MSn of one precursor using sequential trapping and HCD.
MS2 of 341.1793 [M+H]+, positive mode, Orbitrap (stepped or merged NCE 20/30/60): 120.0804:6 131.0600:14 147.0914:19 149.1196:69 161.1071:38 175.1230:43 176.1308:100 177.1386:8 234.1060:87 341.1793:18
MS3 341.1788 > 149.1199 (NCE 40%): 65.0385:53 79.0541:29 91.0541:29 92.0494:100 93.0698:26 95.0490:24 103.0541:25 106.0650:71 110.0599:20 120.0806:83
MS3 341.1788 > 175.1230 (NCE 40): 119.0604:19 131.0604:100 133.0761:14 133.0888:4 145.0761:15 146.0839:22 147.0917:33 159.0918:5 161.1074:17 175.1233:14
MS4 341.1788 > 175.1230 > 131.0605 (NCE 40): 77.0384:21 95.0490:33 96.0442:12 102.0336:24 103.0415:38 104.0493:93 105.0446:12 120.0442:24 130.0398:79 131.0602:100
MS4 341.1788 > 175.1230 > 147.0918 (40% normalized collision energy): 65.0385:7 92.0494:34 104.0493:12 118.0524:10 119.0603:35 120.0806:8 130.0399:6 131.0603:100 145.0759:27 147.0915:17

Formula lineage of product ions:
C19H25N4S+ -(C9H10N3S)-> C10H15N+
C19H25N4S+ -(C8H10N2S)-> C11H15N2+ -(C3H8)-> C8H7N2+
C19H25N4S+ -(C8H10N2S)-> C11H15N2+ -(C2H4)-> C9H11N2+
{"formula": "C19H24N4S", "smiles": "CCN(CC)c1ccc(C=NNC(=S)Nc2cccc(C)c2)cc1"}
